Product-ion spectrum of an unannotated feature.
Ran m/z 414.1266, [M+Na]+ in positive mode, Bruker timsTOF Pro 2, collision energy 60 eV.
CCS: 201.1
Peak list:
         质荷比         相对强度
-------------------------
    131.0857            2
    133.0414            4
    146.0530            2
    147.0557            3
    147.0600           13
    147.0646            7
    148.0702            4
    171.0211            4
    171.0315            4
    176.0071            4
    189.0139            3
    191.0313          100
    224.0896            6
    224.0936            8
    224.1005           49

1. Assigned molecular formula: C19H22FN3O3S
2. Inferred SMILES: c1(F)ccc(C(NC(=O)CN2CCC(OCC(N)=O)C2)c2cccs2)cc1
